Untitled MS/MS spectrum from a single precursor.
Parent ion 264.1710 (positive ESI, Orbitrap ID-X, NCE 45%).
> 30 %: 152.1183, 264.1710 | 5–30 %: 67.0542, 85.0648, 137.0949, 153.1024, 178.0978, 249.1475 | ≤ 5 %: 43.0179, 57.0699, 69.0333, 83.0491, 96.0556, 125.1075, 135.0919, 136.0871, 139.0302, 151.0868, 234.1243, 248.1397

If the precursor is [M+H]+, then M = 264.1710 - 1.0073 = 263.1637 Da.
Note: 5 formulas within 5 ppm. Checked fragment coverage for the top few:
C7H21N9S -1.3 ppm, 20%
C14H21N3O2 +1.3 ppm, 100%
C11H22FN3O3 -3.0 ppm, 20%
C9H22ClN7 +4.6 ppm, 19%
Discriminating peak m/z 152.1183: C14H21N3O2 explains as C8H14N3+; C7H21N9S has no candidate.
With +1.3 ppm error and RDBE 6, C14H21N3O2 fits the fragments better than the alternatives.
Main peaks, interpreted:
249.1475 C13H19N3O2+, loss of a methyl radical (CH3)
178.0978 C9H12N3O+, loss of C5H10O
152.1183 C8H14N3+, loss of C6H8O2
137.0949 C7H11N3+, loss of C7H11O2
85.0648 C5H9O+, loss of C9H13N3O
67.0542 C5H7+, loss of C9H15N3O2
57.0699 C4H9+, loss of C10H13N3O2; butyl cation
Cleaved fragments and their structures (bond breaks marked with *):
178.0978 *C(=O)Nc1cnc(C(C)(C)C)nc1
152.1183 *Nc1cnc(C(C)(C)C)nc1
85.0648 *C1CCOCC1
57.0699 *C(C)(C)C
Spectrum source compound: CC(C)(C)c1ncc(NC(=O)C2CCOCC2)cn1, C14H21N3O2.
